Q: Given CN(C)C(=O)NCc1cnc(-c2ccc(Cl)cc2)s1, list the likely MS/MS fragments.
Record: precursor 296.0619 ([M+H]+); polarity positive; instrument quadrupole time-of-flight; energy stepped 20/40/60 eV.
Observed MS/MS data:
	(138.0111, 5)
	(154.9722, 5)
	(174.0376, 18)
	(195.9987, 5)
	(207.9986, 12)
	(209.0063, 20)
	(251.0049, 100)
	(296.0626, 28)
Collision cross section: 169.8
